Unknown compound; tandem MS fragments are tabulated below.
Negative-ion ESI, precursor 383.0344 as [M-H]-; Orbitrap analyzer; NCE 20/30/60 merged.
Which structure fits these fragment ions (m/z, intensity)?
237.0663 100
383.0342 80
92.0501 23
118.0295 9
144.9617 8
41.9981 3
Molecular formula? C20H14Cl2N2O2
Functional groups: amide, benzene ring, aryl chloride
Structure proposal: O=C(Nc1ccccc1)c1ccc(NC(=O)c2ccc(Cl)cc2Cl)cc1
